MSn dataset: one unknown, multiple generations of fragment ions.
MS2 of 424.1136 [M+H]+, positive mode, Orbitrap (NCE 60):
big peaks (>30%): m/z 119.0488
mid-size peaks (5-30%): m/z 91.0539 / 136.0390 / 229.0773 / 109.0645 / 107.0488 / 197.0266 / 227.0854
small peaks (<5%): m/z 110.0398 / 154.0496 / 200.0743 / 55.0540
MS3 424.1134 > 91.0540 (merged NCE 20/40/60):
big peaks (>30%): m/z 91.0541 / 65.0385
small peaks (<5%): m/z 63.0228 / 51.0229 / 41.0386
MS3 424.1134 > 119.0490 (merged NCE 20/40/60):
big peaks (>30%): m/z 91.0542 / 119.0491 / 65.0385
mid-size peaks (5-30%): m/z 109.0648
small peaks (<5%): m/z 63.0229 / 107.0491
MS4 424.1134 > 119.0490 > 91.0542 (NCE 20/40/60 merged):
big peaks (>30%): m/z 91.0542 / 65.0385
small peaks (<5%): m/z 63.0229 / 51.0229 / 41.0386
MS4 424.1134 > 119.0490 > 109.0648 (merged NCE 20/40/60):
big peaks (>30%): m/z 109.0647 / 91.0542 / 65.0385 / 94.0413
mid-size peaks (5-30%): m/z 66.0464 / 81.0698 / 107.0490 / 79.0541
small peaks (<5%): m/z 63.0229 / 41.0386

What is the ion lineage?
C22H19FN3O3S+ -(C15H12FN3O3S)-> C7H7+
C22H19FN3O3S+ -(C14H12FN3O2S)-> C8H7O+ -(CO)-> C7H7+
Question: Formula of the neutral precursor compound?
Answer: C22H18FN3O3S
Question: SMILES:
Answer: Cc1ccc(S(C)(=O)=O)cc1C(=O)Nc1ccc(-c2nc3c(F)cccc3[nH]2)cc1
